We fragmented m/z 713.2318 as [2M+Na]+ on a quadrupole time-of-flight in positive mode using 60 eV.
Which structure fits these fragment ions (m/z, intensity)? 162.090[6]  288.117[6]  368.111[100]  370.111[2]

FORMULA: C16H21F2NO3S
PRECURSOR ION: C32H42F4N2NaO6S2+
SMILES: CC(C(=O)N(Cc1c(F)cccc1F)C1CCCC1)S(C)(=O)=O
